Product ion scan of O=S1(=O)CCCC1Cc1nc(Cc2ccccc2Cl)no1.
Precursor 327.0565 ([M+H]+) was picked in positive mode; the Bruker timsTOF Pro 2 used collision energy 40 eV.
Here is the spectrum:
234.056 17
199.087 2
171.093 3
167.038 14
166.030 5
132.069 17
131.061 5
125.016 100
115.022 3
109.040 3
97.011 14
89.039 3
81.034 3
